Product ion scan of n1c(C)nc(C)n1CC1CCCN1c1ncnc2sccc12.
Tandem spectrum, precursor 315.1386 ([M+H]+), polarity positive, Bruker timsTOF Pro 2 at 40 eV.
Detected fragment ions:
135.0015 ... 24
164.0286 ... 149
176.0280 ... 85
177.0342 ... 49
190.0439 ... 114
201.0496 ... 22
218.0750 ... 999
220.0715 ... 77
